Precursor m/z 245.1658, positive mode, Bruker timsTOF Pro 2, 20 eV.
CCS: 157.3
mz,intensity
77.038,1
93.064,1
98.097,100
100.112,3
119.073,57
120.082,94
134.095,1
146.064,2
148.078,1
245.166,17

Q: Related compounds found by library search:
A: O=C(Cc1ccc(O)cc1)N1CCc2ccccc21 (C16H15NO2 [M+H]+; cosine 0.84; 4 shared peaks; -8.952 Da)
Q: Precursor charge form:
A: [M+H-H2O]+
Q: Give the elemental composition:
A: C15H22N2O2
Q: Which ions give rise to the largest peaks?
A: 120.082 C8H10N+; 119.073 C8H9N+; 100.112 C6H14N+; 98.097 C6H12N+
Q: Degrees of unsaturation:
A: 6
Q: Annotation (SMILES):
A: O=C(CNc1cccc(CO)c1)N1CCCCCC1
